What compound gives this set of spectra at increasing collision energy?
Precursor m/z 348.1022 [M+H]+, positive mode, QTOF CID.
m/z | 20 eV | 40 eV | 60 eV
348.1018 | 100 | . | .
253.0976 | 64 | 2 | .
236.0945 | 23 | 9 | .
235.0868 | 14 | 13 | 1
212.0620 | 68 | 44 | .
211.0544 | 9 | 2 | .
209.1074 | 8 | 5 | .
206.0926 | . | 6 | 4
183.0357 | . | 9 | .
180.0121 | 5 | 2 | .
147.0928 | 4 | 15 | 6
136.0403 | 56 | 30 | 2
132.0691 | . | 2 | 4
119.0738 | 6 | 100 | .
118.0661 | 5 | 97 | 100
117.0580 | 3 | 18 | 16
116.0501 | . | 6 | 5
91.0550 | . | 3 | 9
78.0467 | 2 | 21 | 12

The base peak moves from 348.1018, C16H18N3O4S+, at the lowest energy to 118.0661, C8H8N+, at the highest.
{"fragments": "253.0976 C15H13N2O2+, 235.0868 C15H11N2O+, 212.0620 C9H12N2O2S+, 147.0928 C9H11N2+, 136.0403 C7H6NO2+, 119.0738 C8H9N+, 118.0661 C8H8N+, 117.0580 C8H7N+", "formula": "C16H17N3O4S", "smiles": "CNS(=O)(=O)c1ccc2c(c1)N(Cc1ccccc1[N+](=O)[O-])CC2"}
